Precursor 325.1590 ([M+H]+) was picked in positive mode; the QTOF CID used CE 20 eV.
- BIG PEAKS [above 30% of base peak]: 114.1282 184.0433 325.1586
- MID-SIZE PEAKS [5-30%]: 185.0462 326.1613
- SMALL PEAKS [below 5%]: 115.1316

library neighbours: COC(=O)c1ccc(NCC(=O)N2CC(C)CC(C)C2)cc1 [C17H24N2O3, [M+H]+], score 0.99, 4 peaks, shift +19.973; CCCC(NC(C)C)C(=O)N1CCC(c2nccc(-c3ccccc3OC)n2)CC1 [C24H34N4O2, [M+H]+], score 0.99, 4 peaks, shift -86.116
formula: C16H24N2O3S
fragments: 184.0433 C8H10NO2S+, 114.1282 C7H16N+
rdbe: 6
smiles: c1cc(S(C)(=O)=O)ccc1NCC(=O)N1CCCC(C)CC1
